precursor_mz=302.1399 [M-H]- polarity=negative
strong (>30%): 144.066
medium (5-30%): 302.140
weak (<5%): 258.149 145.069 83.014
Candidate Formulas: C17H21NO4 (+0.4 ppm), C9H23ClFN5O3 (-0.6 ppm), C11H22N5O3P (+3.8 ppm), C12H21F4NO3 (+4.7 ppm), C10H18FN7O3 (+5.5 ppm); 23 CHNOPSFCl formulas within 10 ppm
Formula: C17H21NO4
Fragments: 144.066 C6H10NO3-
Groups: carboxylic acid; amide; benzene ring; morpholine
Smiles: O=C(O)CC1COCCN1C(=O)C1CCCc2ccccc21
Instrument: Bruker timsTOF Pro 2
Collision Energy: 20 eV
Ccs: 174.8
